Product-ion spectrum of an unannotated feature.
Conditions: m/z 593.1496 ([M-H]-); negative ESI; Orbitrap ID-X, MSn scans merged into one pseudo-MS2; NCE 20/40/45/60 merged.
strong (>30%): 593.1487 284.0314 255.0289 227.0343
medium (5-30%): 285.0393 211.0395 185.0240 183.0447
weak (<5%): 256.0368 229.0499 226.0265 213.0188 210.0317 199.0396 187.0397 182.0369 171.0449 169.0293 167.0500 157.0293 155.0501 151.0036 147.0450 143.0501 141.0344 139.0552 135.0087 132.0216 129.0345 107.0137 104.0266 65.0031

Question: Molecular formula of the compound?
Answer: C27H30O15
Question: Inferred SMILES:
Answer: CC1OC(OC2C(Oc3c(-c4ccc(O)cc4)oc4cc(O)cc(O)c4c3=O)OC(CO)C(O)C2O)C(O)C(O)C1O
Question: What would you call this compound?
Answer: kaempferol 3-neohesperidoside
Question: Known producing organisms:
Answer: Ginkgo biloba, Clitoria ternatea, Allium ursinum, Mallotus metcalfianus and 8 more
